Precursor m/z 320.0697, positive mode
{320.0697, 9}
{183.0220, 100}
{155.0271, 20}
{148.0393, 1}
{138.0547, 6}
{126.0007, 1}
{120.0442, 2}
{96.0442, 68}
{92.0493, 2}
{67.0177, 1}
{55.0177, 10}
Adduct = [M+H]+
Neutral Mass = 319.0627
Formula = C14H13N3O4S
Fragments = 183.0220 C7H7N2O2S+; 155.0271 C6H7N2OS+; 96.0442 C5H6NO+
Smiles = Cc1cc(=O)nc(SCC(=O)Nc2ccc3c(c2)OCO3)[nH]1
Instrument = Orbitrap ID-X
Collision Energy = merged NCE 15/20/60
